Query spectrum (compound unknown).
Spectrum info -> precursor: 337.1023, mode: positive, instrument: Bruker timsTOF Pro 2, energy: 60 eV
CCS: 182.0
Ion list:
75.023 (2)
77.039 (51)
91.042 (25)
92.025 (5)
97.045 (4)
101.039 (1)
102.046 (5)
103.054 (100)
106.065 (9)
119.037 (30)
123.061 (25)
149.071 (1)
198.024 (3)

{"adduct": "[M+H]+", "neutral_mass": "336.0944", "precursor_ion": "C16H18FN2O3S+", "diagnostic_ions": "77.039 = phenyl", "formula": "C16H17FN2O3S", "rdbe": "9", "smiles": "CS(=O)(=O)Nc1ccc(C(=O)NCCc2ccccc2F)cc1"}
